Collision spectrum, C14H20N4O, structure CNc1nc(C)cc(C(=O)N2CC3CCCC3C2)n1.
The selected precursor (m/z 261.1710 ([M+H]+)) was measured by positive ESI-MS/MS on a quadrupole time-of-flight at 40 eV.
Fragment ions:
78.0342 2 C5H4N+
80.0499 2 C5H6N+
81.0448 28
95.0605 92 C5H7N2+
97.0766 7
110.0972 5 C7H12N+
122.0716 100 C6H8N3+
124.0875 13 C6H10N3+
150.0669 4 C7H8N3O+
179.0931 2 C8H11N4O+
233.1767 2 C13H21N4+
261.1717 10 C14H21N4O+
Ion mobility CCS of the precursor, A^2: 169.6
